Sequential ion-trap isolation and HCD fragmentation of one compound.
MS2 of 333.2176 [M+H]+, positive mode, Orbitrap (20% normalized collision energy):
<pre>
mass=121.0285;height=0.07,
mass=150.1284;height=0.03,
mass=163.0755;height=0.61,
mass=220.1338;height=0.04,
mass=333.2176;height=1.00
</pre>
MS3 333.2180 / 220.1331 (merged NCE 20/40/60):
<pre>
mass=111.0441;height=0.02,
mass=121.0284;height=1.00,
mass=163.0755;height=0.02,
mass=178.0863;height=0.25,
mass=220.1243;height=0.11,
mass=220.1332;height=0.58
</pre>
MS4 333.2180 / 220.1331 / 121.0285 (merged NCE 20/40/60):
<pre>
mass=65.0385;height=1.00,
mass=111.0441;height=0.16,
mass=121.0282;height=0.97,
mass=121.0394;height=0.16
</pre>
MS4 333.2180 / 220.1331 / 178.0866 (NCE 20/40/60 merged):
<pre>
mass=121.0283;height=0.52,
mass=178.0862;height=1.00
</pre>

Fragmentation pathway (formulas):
C19H29N2O3+, minus C6H11NO gives C13H18NO2+, minus C6H13N gives C7H5O2+
C19H29N2O3+, minus C6H11NO gives C13H18NO2+, minus C3H6 gives C10H12NO2+
Question: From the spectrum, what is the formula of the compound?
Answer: C19H28N2O3
Question: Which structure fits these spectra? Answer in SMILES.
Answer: CC(C)Oc1ccc(C(=O)N2CCCN(C3CCOC3)CC2)cc1
